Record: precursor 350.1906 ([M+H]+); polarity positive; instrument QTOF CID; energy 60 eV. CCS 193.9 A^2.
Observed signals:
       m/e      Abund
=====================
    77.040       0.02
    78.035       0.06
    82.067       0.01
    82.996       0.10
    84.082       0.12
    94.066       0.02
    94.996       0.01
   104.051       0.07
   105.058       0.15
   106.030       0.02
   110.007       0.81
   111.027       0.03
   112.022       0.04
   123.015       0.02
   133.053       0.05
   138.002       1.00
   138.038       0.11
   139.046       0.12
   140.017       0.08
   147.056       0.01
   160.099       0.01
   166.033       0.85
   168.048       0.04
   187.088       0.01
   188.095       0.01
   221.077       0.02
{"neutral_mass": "349.1824", "precursor_ion": "C18H28N3O2S+", "fragments": "166.033 C8H8NOS+, 140.017 C6H6NOS+, 139.046 C7H9NS+, 138.038 C7H8NS+, 138.002 C6H4NOS+, 110.007 C5H4NS+, 105.058 C7H7N+, 84.082 C5H10N+", "diagnostic_ions": "84.082 = tetrahydropyridinium (piperidine type)", "formula": "C18H27N3O2S", "rdbe": "7", "groups": "amide; thioether; pyridine; piperidine", "smiles": "c1(SCC)ccc(C(=O)N2CCCCC2C(=O)NC(C)(C)C)cn1"}
